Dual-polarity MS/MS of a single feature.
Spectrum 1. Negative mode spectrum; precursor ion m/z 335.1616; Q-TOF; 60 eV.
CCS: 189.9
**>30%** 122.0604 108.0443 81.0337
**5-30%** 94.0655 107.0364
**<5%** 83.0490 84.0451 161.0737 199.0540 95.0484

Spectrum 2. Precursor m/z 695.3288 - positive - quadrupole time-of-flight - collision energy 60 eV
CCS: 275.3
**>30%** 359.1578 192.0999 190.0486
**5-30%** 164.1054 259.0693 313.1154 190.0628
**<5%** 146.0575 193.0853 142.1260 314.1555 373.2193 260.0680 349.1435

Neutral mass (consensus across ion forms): 336.1689 from 335.1616 as [M-H]-, 336.1698 from 695.3288 as [2M+Na]+
1. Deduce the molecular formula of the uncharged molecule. C17H24N2O5
2. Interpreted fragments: from the [2M+Na]+ precursor, 359.1578 C17H24N2NaO5+; 259.0693 C11H12N2NaO4+; 192.0999 C9H15NNaO2+; 190.0486 C8H9NNaO3+; 164.1054 C8H15NNaO+
3. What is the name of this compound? 1-(2-cyclopropyl-4-methyl-1,3-oxazole-5-amido)-3-ethoxy-2,2-dimethylcyclobutane-1-carboxylic acid
4. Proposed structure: CCOC1CC(NC(=O)c2oc(C3CC3)nc2C)(C(=O)O)C1(C)C
